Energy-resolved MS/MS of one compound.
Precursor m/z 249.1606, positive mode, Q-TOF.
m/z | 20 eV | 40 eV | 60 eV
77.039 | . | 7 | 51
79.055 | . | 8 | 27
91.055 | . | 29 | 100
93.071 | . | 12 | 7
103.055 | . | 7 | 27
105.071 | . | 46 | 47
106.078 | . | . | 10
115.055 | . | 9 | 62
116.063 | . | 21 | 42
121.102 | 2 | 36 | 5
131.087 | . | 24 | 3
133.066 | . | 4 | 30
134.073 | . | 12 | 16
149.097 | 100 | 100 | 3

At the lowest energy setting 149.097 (C10H13O+) is the base peak; at the highest, 91.055 (C7H7+) is.
Which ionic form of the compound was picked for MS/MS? [M+H]+. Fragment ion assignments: 149.097 C10H13O+; 134.073 C9H10O+; 133.066 C9H9O+; 131.087 C10H11+; 121.102 C9H13+; 116.063 C9H8+; 115.055 C9H7+; 105.071 C8H9+. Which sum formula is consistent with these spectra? C14H20N2O2. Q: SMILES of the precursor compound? C=CCNC(=O)NCCc1cc(C)c(O)c(C)c1.
